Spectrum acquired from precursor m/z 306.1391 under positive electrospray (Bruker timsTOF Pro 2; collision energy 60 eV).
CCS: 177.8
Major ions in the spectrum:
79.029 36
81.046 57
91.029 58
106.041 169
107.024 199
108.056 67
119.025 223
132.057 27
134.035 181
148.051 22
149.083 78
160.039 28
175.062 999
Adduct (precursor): [M+H]+
Empirical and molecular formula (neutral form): C14H19N5OS
Molecular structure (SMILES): Cc1nc2ccc(NC(=O)NCC3(C)CCCS3)cn2n1
